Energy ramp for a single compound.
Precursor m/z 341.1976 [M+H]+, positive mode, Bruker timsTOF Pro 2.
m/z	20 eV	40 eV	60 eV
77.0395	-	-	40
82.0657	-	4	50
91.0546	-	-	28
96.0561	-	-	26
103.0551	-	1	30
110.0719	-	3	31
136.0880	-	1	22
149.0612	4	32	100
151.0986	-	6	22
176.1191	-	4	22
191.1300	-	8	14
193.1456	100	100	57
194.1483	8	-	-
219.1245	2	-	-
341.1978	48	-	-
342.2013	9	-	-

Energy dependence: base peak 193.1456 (C10H17N4+) at low CE -> 149.0612 (C9H9O2+) at high CE.
Main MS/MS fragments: 193.1456 C10H17N4+; 191.1300 C10H15N4+; 176.1191 C10H14N3+; 151.0986 C7H11N4+; 149.0612 C9H9O2+; 136.0880 C7H10N3+; 110.0719 C5H8N3+; 103.0551 C8H7+. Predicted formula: C19H24N4O2. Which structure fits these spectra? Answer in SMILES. CCc1ccc(O)c(C(=O)N2CCC(c3nncn3C3CC3)CC2)c1.
